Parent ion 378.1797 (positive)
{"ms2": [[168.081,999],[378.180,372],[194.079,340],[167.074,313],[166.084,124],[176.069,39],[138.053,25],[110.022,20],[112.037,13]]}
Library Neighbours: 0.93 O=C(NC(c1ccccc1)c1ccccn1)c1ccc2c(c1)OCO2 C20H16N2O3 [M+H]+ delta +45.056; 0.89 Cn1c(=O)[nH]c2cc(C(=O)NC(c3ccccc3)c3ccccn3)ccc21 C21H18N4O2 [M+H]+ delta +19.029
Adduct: [M+H]+
Neutral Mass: 377.1715
Formula: C20H22F3N3O
Fragments: 194.079 C8H11F3NO+, 176.069 C8H9F3N+, 168.081 C12H10N+, 166.084 C7H11F3N+
Rdbe: 10
Smiles: O=C(NC(c1ccccc1)c1ccccn1)C1CCN(CC(F)(F)F)CC1
Instrument: Bruker timsTOF Pro 2
Collision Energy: 20/40/60 eV combined
Ccs: 186.6
